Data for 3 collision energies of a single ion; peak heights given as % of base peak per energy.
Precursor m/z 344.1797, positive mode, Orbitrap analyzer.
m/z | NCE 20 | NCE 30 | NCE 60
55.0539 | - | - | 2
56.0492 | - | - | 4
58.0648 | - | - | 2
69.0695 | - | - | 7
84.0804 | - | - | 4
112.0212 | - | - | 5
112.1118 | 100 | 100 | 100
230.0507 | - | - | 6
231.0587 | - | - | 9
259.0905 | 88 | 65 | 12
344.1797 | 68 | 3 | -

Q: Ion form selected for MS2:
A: [M+H]+
Q: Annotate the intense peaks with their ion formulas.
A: 259.0905 C14H15N2OS+; 112.1118 C7H14N+
Q: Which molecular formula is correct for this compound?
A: C19H25N3OS
Q: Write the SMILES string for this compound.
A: CCOc1ccc(-c2ccc(SCCN3CCCCC3)nn2)cc1
